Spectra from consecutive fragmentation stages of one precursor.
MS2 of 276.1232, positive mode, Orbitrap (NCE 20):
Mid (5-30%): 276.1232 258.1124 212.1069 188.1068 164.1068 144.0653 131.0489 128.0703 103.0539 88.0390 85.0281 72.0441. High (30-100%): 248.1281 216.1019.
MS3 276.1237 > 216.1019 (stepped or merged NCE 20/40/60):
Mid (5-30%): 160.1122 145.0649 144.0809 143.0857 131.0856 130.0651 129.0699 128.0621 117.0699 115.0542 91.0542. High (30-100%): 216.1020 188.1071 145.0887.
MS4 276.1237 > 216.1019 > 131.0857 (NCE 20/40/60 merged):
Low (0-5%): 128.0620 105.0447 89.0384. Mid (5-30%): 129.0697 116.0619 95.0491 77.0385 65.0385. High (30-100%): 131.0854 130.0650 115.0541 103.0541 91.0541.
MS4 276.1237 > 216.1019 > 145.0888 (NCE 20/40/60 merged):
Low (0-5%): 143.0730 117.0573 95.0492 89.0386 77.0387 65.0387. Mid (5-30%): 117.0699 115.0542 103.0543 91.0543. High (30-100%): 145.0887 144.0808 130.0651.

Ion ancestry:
C15H18NO4+ -(C2H4O2)-> C13H14NO2+ -(C3H3O2)-> C10H11N+
Ionization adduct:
[M+H]+
Empirical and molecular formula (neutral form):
C15H17NO4
Structure, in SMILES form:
O=C(O)CC1CN(C(=O)C2Cc3ccccc32)CCO1
